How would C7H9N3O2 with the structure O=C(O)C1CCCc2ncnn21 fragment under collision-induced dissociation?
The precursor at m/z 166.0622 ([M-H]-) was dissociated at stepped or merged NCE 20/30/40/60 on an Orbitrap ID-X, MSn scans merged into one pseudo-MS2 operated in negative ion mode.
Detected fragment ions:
strong (>30%): 94.0409 [C4H4N3-] 120.0564 [C6H6N3-] 166.0619 [C7H8N3O2-]
medium (5-30%): 41.0143 52.0188 118.0409 [C6H4N3-] 122.0720 [C6H8N3-]
weak (<5%): 65.0394 [C5H5-] 66.0347 108.0565 [C5H6N3-]
